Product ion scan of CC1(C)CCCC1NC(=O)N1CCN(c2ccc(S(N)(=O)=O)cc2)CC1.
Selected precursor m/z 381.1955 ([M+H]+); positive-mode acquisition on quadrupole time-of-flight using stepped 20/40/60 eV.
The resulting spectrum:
strong (>30%): 242.097
medium (5-30%): 118.066 [C8H8N+] 119.073 [C8H9N+] 120.081 [C8H10N+] 162.116 [C10H14N2+] 163.123 [C10H15N2+] 199.054 316.203 364.170 [C18H26N3O3S+]
weak (<5%): 161.108 [C10H13N2+] 177.103 [C10H13N2O+] 227.086 240.081 300.208 [C18H26N3O+]
